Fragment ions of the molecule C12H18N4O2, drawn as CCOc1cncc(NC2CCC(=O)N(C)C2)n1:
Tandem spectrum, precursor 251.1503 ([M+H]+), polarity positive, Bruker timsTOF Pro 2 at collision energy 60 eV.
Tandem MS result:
134.0712,100 C7H8N3+; 95.0604,96 C5H7N2+; 120.0560,73 C6H6N3+; 124.0507,61 C5H6N3O+; 122.0720,60 C6H8N3+; 81.0448,55 C4H5N2+; 136.0505,50 C6H6N3O+; 67.0292,47 C3H3N2+; 82.0655,46 C5H8N+; 109.0762,44 C6H9N2+; 148.0512,43 C7H6N3O+; 95.0245,41 C4H3N2O+; 121.0638,34; 96.0322,33 C4H4N2O+; 80.0498,32 C5H6N+; 108.0560,29 C5H6N3+; 93.0449,27 C5H5N2+; 83.0477,26 C5H7O+; 68.0492,24 C4H6N+; 107.0601,24 C6H7N2+
